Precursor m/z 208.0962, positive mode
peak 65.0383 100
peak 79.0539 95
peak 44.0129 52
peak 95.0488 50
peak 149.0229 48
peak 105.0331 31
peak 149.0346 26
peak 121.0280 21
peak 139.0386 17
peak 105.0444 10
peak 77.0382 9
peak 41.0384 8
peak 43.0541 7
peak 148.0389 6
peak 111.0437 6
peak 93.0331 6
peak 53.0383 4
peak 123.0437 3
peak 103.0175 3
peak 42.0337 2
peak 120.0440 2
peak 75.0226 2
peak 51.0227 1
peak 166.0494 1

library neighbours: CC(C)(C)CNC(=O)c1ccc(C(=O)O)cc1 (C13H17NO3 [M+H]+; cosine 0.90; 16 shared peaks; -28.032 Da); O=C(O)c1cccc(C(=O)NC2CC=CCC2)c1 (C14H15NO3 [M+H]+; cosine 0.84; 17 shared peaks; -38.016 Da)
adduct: [M+H]+
candidate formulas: C6H14ClN5O (+1.1 ppm), C9H15F2NS (-1.9 ppm), C5H14N5O2P (+2.0 ppm), C11H13NO3 (-3.0 ppm)
formula: C11H13NO3
fragments: 95.0488 C6H7O+; 79.0539 C6H7+; 44.0129 CH2NO+
diagnostic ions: 105.0331 = benzoyl, 77.0382 = phenyl
smiles: CC(C)NC(=O)c1ccc(C(=O)O)cc1
name: N-Isopropylterephthalamic acid
instrument: Orbitrap ID-X
collision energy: NCE 60
